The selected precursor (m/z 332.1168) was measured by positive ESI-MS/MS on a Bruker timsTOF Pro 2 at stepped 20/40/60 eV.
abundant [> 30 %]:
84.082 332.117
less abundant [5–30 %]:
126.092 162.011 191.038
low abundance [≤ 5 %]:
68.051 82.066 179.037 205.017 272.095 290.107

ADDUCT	[M+H]+
FORMULA	C17H18ClN3O2
SMILES	CC(=O)N1CCC(C)(C(=O)Nc2cc(Cl)c3ccccc3n2)C1
